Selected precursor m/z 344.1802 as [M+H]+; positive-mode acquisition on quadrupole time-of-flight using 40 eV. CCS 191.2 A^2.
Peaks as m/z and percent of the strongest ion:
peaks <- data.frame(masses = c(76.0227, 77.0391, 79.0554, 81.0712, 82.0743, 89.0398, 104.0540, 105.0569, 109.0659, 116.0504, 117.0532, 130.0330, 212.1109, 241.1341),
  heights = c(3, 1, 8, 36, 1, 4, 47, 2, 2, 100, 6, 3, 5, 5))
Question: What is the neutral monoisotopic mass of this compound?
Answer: 343.1718
Question: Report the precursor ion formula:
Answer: C19H26N3OS+
Question: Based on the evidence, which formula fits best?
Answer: C19H25N3OS
Question: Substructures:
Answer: amide, secondary amine, nitrile, thioether, benzene ring
Question: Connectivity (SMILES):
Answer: N#Cc1ccc(CNC2CCC(C(=O)N3CCSCC3)CC2)cc1
